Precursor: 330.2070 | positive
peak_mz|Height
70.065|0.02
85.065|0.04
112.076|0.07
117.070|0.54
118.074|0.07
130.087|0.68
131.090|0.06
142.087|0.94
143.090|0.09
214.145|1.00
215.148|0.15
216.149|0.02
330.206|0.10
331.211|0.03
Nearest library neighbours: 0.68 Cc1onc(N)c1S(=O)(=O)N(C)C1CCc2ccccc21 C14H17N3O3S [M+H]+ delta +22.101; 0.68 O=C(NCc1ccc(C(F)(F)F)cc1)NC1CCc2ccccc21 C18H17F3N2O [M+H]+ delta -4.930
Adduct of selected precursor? [M+H]+
Which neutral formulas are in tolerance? C12H29ClFN5O2 (+1.0 ppm), C20H27NO3 (+1.9 ppm), C18H24FN5 (-5.6 ppm), C15H27F4NO2 (+5.9 ppm); 18 CHNOPSFCl formulas within 10 ppm
What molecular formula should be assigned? C20H27NO3
Hydrogen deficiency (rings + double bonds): 8
What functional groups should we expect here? amide; benzene ring
Annotation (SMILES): c1ccc2c(c1)C(N(C(=O)CCOC1CCOCC1)C1CC1)CC2
Which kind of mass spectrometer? Bruker timsTOF Pro 2
Energy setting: 20 eV
CCS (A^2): 182.7
